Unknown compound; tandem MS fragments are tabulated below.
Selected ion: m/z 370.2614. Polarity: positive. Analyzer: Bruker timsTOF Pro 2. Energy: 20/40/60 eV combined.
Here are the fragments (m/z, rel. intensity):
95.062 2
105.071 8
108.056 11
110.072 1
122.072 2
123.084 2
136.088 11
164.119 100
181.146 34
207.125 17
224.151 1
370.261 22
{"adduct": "[M+H]+", "fragments": "207.125 C10H15N4O+; 181.146 C9H17N4+; 164.119 C9H14N3+", "formula": "C21H31N5O", "rdbe": "9", "groups": "aniline nitrogen, urea, benzene ring, piperidine, pyrazole", "smiles": "Cc1ccccc1CC(C)(C)NC(=O)NC1CCCN(c2cnn(C)c2)C1"}
